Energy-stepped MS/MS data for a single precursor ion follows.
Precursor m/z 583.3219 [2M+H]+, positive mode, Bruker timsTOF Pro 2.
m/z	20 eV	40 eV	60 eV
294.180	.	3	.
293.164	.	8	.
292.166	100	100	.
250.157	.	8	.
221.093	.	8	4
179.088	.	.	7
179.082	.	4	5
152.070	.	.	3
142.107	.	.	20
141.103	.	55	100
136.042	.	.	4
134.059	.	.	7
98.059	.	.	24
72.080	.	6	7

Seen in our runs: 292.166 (C15H22N3O3+) tops the low-energy scan, 141.103 (C7H13N2O+) tops the high-energy scan.
Fragments	292.166 C15H22N3O3+, 141.103 C7H13N2O+, 98.059 C5H8NO+
Formula	C15H21N3O3
Smiles	CC(=O)Nc1cccc(OCCNC(=O)N2CCCC2)c1
